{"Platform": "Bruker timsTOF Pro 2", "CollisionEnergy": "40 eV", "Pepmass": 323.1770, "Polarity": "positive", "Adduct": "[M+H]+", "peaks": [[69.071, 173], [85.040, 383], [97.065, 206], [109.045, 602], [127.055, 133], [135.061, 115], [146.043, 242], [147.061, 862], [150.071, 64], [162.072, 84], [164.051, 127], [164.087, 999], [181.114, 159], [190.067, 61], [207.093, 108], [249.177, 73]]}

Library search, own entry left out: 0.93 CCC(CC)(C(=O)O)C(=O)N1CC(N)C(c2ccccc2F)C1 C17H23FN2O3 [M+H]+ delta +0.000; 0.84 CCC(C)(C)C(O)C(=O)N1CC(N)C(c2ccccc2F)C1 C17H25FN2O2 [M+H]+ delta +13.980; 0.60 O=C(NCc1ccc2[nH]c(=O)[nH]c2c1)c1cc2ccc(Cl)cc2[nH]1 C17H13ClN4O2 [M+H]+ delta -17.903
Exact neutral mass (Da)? 322.1693
Formula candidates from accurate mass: C17H23FN2O3 (+1.4 ppm), C15H28FO4P (-3.7 ppm), C17H26N2O2S (-5.5 ppm); 28 CHNOPSFCl formulas within 10 ppm
Determine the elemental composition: C17H23FN2O3
Major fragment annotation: 181.114 C10H14FN2+; 164.087 C10H11FN+; 147.061 C10H8F+; 127.055 C10H7+; 109.045 C7H6F+; 97.065 C6H9O+; 85.040 C3H5N2O+; 69.071 C5H9+
Motif-indicating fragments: 109.045 = fluorobenzyl
Known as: rac-2-[(3R,4S)-3-amino-4-(3-fluorophenyl)pyrrolidine-1-carbonyl]-2-ethylbutanoic acid
Assigned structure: CCC(CC)(C(=O)O)C(=O)N1CC(N)C(c2cccc(F)c2)C1
